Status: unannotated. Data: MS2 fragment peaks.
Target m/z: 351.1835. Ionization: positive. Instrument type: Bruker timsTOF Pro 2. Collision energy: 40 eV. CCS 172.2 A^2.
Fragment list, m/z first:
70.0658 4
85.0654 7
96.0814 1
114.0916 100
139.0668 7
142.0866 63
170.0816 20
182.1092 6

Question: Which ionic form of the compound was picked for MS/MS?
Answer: [M+H]+
Question: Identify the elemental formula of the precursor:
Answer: C17H24FN4O3+
Question: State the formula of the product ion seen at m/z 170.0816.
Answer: C8H12NO3+
Question: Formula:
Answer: C17H23FN4O3
Question: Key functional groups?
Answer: amide; lactam; alcohol; aniline nitrogen; pyridine; piperazine; aryl fluoride
Question: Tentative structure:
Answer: O=C(CN1CCCCC(O)C1=O)N1CCN(c2ncccc2F)CC1
